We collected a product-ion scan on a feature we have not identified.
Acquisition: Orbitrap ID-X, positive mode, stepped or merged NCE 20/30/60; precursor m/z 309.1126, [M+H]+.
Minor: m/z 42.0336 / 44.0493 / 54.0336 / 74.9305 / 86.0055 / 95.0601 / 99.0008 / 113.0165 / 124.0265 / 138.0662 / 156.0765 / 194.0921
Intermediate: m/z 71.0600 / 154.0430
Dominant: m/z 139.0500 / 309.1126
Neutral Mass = 308.1055
Precursor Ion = C12H17N6O2S+
Fragments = 194.0921 C9H12N3O2+; 154.0430 C6H8N3S+; 139.0500 C6H7N2O2+; 71.0600 C3H7N2+; 54.0336 C3H4N+
Formula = C12H16N6O2S
Rdbe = 8
Groups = amide; methoxy; aniline nitrogen; pyrazole
Smiles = C1C(NC(=O)c2cn(C)nc2OC)CN1c1nnc(C)s1
